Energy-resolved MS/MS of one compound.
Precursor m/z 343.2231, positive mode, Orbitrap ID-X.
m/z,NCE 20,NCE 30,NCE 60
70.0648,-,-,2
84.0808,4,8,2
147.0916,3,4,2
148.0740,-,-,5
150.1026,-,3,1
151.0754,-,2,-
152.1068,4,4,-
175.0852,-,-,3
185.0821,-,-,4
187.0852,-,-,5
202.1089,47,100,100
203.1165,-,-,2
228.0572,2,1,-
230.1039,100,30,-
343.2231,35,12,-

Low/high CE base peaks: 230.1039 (C11H12N5O+) / 202.1089 (C10H12N5+).
1. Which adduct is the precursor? [M+H]+
2. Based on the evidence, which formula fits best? C18H26N6O
3. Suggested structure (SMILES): Cn1cnc2c(N3CCCC3C(=O)NCC3CCCCC3)ncnc21
